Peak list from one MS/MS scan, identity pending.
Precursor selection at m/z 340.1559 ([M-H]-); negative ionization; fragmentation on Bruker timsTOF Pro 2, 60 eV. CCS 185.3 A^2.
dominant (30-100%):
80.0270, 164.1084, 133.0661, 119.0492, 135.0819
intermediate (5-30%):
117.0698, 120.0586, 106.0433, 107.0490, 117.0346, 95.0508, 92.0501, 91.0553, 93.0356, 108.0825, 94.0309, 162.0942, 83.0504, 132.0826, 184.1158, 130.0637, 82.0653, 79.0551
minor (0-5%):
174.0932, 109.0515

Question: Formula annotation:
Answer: C20H23NO4
Question: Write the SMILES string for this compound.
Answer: C1(Cc2occc2C(=O)O)CCN(C(=O)C(C)c2ccccc2)CC1
